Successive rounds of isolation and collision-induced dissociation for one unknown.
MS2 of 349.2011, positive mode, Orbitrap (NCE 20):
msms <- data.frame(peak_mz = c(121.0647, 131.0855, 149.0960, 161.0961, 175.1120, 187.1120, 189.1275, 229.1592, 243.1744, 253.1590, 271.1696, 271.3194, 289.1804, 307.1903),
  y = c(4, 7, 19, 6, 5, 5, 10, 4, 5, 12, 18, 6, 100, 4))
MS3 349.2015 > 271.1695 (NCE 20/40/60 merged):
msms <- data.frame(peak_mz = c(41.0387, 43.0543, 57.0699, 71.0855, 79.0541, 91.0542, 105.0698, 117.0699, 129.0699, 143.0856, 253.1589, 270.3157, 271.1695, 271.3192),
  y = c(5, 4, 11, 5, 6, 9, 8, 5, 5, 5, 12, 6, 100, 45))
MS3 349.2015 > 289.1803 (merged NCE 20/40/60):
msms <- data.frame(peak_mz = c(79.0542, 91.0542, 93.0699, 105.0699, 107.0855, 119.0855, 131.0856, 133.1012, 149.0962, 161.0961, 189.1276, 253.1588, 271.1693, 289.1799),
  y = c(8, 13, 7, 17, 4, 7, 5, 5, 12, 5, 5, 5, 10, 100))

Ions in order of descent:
C20H29O5+ -(C2H6O3)-> C18H23O2+
C20H29O5+ -(C2H4O2)-> C18H25O3+
- Anyone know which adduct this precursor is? [M+H]+
- Predicted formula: C20H28O5
- Class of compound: Fatty Acyls / Eicosanoids
- Canonical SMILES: C(=CCC)CC1C(=O)C=CC1(CCCCC1CCC(=O)O1)OC(C)=O
